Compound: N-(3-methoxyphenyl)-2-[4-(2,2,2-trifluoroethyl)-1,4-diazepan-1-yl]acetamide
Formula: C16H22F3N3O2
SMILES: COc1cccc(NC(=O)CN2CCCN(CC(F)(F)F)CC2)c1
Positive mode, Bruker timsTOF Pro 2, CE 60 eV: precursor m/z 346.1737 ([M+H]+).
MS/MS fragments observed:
68.060 3%
70.066 12% C4H8N+
78.043 5%
81.058 4% C5H7N+
82.066 17% C5H8N+
83.011 21% C2H2F3+
83.061 3% C4H7N2+
84.082 5% C5H10N+
104.032 5% C4H4F2N+
109.065 4% C7H9O+
110.022 100% C3H3F3N+
120.043 5% C7H6NO+
124.039 4%
126.052 23% C4H7F3N+
136.076 4% C8H10NO+
140.070 8%
144.065 4%
150.052 5% C6H7F3N+
152.069 60% C6H9F3N+
167.075 5%
